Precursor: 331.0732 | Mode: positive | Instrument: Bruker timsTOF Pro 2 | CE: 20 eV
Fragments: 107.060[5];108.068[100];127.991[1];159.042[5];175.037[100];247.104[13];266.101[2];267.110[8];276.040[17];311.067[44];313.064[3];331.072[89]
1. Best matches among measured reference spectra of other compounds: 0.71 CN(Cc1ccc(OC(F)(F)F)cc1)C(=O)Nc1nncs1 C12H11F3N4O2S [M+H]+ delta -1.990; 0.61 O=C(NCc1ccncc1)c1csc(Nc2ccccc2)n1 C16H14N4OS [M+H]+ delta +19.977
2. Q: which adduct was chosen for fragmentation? [M+H]+
3. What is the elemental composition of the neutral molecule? C14H13F3N2O2S
4. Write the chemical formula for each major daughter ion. 311.067 C14H13F2N2O2S+; 159.042 C8H6F3+; 108.068 C6H8N2+; 107.060 C6H7N2+
5. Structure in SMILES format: Cc1cnc(CS(=O)(=O)Cc2ccc(C(F)(F)F)cc2)cn1
